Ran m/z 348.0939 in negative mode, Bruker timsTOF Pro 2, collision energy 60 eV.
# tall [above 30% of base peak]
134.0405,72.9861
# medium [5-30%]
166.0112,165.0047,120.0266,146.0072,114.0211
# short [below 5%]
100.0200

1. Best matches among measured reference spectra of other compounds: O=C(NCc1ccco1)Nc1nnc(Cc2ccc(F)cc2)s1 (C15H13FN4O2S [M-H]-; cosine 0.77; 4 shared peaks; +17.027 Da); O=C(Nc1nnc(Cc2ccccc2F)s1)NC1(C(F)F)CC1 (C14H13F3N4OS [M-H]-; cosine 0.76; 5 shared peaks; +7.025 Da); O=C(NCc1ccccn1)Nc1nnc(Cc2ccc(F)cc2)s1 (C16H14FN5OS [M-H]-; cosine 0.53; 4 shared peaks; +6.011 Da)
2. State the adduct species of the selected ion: [M-H]-
3. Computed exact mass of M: 349.1009
4. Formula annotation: C15H16FN5O2S
5. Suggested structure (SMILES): CN1CC(NC(=O)Nc2nnc(Cc3cccc(F)c3)s2)CC1=O
6. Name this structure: 1-{5-[(3-fluorophenyl)methyl]-1,3,4-thiadiazol-2-yl}-3-[(3S)-1-methyl-5-oxopyrrolidin-3-yl]urea
